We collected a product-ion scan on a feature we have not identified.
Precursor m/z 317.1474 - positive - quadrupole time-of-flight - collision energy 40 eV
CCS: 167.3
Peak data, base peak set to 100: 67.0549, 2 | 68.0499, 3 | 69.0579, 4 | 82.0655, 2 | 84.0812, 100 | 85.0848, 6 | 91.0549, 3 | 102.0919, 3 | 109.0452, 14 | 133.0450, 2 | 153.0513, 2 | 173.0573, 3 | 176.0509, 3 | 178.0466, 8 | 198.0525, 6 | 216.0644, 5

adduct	[M+H]+
formula	C15H19F3N2O2
groups	alcohol, urea, benzene ring, trifluoromethyl
name	3-ethyl-3-hydroxy-N-(1,1,1-trifluoro-3-phenylpropan-2-yl)azetidine-1-carboxamide
smiles	CCC1(O)CN(C(=O)NC(Cc2ccccc2)C(F)(F)F)C1
